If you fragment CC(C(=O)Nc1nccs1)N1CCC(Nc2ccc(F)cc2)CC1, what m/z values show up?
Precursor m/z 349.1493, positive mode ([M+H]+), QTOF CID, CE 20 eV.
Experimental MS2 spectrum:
(98.097,37) [C6H12N+],(164.088,89) [C10H11FN+],(221.145,999) [C13H18FN2+],(238.101,291) [C11H16N3OS+],(349.150,903) [C17H22FN4OS+]
